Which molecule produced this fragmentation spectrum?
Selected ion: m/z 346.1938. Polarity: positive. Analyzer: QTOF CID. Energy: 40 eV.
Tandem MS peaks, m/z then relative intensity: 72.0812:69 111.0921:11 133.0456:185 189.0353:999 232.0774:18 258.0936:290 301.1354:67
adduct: [M+H]+
formula: C19H24FN3O2
smiles: CN(C)CCN1CCN(C(=O)c2ccc(-c3ccc(F)cc3)o2)CC1
name: (2-{4-[5-(4-fluorophenyl)furan-2-carbonyl]piperazin-1-yl}ethyl)dimethylamine
